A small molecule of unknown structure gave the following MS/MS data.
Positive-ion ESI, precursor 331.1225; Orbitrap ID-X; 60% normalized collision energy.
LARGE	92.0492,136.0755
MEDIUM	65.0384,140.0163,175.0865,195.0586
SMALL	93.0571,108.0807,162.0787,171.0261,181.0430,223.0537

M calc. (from [M+H]+): 331.1225 - 1.0073 = 330.1152 Da
5 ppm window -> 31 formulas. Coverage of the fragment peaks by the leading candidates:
C16H18N4O2S +0.5 ppm, 100%
C13H19FN4O3S -2.9 ppm, 99%
C14H23N2O3PS -4.5 ppm, 99%
Rather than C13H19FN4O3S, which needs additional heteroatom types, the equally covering C16H18N4O2S is selected (+0.5 ppm, RDBE 10).
Reading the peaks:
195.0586 C9H11N2OS+, loss of C7H8N2O
181.0430 C8H9N2OS+, loss of C8H10N2O
175.0865 C10H11N2O+, loss of C6H8N2OS
140.0163 C6H6NOS+, loss of C10H13N3O
92.0492 C6H6N+, loss of C10H13N3O2S
Substructure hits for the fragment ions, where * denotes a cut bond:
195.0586 *CC1CSc2nc(CC)cc(=O)n21
181.0430 *C1CSc2nc(CC)cc(=O)n21
175.0865 *CC(*)CC(=O)NCc1ccncc1
92.0492 *Cc1ccncc1
So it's CCc1cc(=O)n2c(n1)SCC2CC(=O)NCc1ccncc1, which fits C16H18N4O2S.
